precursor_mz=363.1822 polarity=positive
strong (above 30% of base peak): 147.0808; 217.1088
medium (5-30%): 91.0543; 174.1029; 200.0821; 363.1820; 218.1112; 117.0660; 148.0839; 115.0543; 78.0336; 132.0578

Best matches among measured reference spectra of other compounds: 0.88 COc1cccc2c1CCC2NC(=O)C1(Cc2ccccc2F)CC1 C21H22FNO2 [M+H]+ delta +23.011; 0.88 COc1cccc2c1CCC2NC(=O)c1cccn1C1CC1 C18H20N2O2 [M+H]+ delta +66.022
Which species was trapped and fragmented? [M+H]+
Give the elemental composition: C21H22N4O2
Product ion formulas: 217.1088 C11H13N4O+; 147.0808 C10H11O+; 91.0543 C7H7+
Assigned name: 5-ethyl-N-(4-methoxy-2,3-dihydro-1H-inden-1-yl)-1-(pyridin-2-yl)-1H-pyrazole-4-carboxamide
Enter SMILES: C(=O)(NC1CCc2c(OC)cccc21)c1cnn(-c2ccccn2)c1CC
MS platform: Bruker timsTOF Pro 2
Collision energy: stepped 20/40/60 eV
CCS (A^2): 192.1
